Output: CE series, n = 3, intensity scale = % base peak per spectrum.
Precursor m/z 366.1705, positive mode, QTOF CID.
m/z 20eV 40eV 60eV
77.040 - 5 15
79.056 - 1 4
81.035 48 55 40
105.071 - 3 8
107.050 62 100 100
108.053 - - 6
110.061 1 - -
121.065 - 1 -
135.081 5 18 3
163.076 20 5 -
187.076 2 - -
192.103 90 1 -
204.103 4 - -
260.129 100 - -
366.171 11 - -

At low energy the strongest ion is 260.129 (C15H18NO3+), but at high energy 107.050 (C7H7O+) outgrows it.
1. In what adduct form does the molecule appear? [M+H]+
2. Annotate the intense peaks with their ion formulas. 260.129 C15H18NO3+; 192.103 C11H14NO2+; 163.076 C10H11O2+; 135.081 C9H11O+; 107.050 C7H7O+; 81.035 C5H5O+; 77.040 C6H5+
3. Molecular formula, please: C22H23NO4
4. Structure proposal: Cc1ccc(C)c(OCC(=O)N(Cc2ccc(O)cc2)Cc2ccco2)c1
5. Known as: 2-(2,5-dimethylphenoxy)-N-[(furan-2-yl)methyl]-N-[(4-hydroxyphenyl)methyl]acetamide
